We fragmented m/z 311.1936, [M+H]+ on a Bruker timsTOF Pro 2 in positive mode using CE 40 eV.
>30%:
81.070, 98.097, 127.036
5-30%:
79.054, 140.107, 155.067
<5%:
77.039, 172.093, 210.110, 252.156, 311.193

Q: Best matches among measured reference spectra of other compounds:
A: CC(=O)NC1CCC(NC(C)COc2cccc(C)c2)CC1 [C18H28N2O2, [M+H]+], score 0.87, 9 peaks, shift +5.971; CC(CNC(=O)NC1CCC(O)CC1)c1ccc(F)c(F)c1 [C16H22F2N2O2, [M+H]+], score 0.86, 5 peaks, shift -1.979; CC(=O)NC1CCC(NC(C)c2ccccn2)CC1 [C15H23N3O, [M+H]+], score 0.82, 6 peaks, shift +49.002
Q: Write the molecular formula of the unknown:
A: C17H24F2N2O
Q: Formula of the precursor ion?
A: C17H25F2N2O+
Q: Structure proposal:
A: CC(=O)NC1CCC(NCC(C)c2ccc(F)c(F)c2)CC1
